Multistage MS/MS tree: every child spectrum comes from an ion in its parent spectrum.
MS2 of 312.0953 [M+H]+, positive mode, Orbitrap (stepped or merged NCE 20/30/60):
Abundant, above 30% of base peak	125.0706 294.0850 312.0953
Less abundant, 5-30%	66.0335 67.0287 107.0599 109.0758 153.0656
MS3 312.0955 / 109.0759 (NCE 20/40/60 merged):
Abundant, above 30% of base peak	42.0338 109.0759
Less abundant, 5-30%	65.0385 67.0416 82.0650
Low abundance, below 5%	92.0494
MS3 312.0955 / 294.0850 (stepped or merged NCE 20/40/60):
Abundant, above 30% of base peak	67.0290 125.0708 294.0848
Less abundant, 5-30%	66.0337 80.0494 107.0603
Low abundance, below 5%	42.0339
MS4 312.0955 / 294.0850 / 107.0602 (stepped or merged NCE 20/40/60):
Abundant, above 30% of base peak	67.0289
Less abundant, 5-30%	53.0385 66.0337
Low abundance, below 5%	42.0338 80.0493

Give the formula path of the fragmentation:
C14H13F3N3O2+, minus C8H4F3NO2 gives C6H9N2+
C14H13F3N3O2+, minus H2O gives C14H11F3N3O+, minus C8H4F3NO gives C6H7N2+
{"formula": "C14H12F3N3O2", "smiles": "Cc1cc(C)nc(C(=O)Nc2ccc(OC(F)(F)F)cc2)n1"}
